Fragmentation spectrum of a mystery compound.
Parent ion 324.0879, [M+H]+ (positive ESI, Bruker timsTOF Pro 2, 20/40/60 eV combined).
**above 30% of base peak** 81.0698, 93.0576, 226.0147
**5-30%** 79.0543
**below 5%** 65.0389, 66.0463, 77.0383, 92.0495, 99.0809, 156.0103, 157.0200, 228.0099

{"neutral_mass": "323.0803", "precursor_ion": "C13H17F3NO3S+", "fragments": "226.0147 C7H7F3NO2S+, 93.0576 C6H7N+, 81.0698 C6H9+", "diagnostic_ions": "77.0383 = phenyl", "formula": "C13H16F3NO3S", "rdbe": "5", "groups": "alcohol; aniline nitrogen; benzene ring; trifluoromethyl", "smiles": "C1(O)CCC(Nc2ccccc2S(=O)(=O)C(F)(F)F)CC1"}
